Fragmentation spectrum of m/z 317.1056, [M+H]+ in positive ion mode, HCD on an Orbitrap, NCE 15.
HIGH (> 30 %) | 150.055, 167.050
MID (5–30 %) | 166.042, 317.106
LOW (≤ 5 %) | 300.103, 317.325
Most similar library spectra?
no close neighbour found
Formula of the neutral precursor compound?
C17H17ClN2O2
Which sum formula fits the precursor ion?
C17H18ClN2O2+
Assigned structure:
O=C(NO)c1ccc(CN2CCCc3cc(Cl)ccc32)cc1
